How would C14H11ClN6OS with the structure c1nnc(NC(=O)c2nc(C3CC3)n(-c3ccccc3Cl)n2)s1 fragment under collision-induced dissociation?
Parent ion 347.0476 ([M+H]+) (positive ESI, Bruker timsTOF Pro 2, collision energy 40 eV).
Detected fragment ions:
111.000|11 [C6H4Cl+] 127.992|6 [C3H2N3OS+] 139.006|9 151.006|57 178.042|14 179.001|10 220.063|24 [C11H11ClN3+] 246.043|100 [C12H9ClN3O+]
Ion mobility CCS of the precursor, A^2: 179.0
